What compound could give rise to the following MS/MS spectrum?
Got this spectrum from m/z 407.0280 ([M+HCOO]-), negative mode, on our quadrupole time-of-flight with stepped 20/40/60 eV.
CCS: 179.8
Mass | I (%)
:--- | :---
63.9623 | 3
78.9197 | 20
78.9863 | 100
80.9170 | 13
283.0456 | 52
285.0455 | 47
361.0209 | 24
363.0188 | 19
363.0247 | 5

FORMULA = C13H19BrN2O3S
SMILES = Cc1cc(N(CC(=O)NC(C)C)S(C)(=O)=O)ccc1Br
